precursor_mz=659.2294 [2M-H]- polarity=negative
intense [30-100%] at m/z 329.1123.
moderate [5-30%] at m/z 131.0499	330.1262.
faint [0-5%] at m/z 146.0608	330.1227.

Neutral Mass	330.1191
Formula	C15H17F3N2O3
Precursor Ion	C30H33F6N4O6-
Groups	phenol, methoxy, urea, benzene ring, trifluoromethyl
Smiles	c1ccc2c(c1O)CCC2NC(=O)N1CC(OC)(C(F)(F)F)C1
Instrument	Bruker timsTOF Pro 2
Collision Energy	40 eV
Ccs	228.6
